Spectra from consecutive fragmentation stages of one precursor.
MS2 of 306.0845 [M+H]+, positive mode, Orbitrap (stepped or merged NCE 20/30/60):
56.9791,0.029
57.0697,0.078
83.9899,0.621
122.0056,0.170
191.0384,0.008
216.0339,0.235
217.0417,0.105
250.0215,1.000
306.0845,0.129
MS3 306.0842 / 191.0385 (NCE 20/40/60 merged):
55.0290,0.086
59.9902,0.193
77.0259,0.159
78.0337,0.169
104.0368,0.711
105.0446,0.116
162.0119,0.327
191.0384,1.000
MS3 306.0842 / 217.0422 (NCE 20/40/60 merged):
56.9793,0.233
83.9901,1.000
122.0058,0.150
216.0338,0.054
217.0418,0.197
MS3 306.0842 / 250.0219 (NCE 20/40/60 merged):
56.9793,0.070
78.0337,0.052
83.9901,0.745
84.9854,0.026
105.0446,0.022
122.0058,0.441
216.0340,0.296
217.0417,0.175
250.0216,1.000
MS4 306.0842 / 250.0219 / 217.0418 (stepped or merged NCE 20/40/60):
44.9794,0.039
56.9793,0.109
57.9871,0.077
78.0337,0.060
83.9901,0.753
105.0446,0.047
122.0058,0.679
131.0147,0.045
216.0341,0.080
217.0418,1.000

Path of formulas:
C13H16N5S2+, minus C4H9S gives C9H7N5S+
C13H16N5S2+, minus C4H8 gives C9H8N5S2+, minus HS gives C9H7N5S+
Question: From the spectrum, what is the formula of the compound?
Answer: C13H15N5S2
Question: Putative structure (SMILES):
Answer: c1ccc(-c2nn3c(CSC(C)(C)C)nnc3s2)cn1
